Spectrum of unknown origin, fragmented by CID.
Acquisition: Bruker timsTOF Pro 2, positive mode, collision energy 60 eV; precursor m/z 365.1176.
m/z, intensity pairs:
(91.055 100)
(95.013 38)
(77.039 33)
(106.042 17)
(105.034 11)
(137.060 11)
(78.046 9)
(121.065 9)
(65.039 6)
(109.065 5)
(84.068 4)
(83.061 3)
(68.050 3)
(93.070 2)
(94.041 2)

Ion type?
[M+H]+
Neutral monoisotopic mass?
364.1093
Major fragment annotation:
137.060 C8H9O2+, 121.065 C8H9O+, 106.042 C7H6O+, 105.034 C7H5O+, 95.013 C5H3O2+, 91.055 C7H7+, 78.046 C6H6+, 77.039 C6H5+
What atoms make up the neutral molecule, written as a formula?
C17H20N2O5S
How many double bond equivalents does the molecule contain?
9
Functional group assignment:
amide; methoxy; sulfonamide; benzene ring; piperazine; furan
Annotation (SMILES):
COc1ccc(S(=O)(=O)N2CCN(C(=O)c3ccco3)CC2)cc1C
